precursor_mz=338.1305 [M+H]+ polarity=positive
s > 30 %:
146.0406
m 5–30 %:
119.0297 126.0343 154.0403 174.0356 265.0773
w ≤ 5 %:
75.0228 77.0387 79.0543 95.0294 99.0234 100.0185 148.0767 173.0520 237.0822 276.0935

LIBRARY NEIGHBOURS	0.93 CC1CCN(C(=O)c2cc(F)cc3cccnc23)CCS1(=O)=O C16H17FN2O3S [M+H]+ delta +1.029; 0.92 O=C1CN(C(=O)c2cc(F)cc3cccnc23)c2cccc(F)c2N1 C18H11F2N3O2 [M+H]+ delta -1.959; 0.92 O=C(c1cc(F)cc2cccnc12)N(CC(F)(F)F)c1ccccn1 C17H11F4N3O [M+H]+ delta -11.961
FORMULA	C19H16FN3O2
PRECURSOR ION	C19H17FN3O2+
DIAGNOSTIC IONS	77.0387 = phenyl
GROUPS	amide, benzene ring, pyridine, aryl fluoride
SMILES	CC(=O)N(C)c1ccc(NC(=O)c2cc(F)cc3cccnc23)cc1
INSTRUMENT	Bruker timsTOF Pro 2
COLLISION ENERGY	60 eV
CCS	186.8
